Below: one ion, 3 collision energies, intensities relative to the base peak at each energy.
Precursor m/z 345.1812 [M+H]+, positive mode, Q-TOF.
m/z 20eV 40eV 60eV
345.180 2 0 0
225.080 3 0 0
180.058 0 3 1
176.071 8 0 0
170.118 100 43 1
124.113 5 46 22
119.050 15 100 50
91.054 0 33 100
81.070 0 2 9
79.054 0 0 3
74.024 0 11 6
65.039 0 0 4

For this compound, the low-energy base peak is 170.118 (C9H16NO2+) and the high-energy base peak is 91.054 (C7H7+).
1. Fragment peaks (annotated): 170.118 C9H16NO2+; 124.113 C8H14N+; 119.050 C8H7O+; 91.054 C7H7+; 74.024 C2H4NO2+
2. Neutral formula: C19H24N2O4
3. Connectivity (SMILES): C12CCCCC1CC(C(=O)O)N2C(=O)CNC(=O)c1ccccc1C
